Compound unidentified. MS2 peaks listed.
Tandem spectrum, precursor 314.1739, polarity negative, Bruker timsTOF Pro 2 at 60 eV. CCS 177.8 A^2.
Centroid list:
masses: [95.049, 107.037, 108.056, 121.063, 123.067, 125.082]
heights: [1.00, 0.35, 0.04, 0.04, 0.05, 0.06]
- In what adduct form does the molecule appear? [M-H]-
- Neutral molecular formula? C15H21N7O
- Substructures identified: amide, tertiary amine, pyridine
- Proposed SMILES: Cc1nnc2n1CC(C(=O)Nc1cccnc1N(C)C)N(C)C2
